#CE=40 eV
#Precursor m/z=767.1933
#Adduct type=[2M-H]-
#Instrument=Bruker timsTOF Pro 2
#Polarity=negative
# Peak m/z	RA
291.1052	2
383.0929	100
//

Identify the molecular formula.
C17H16N6O3S
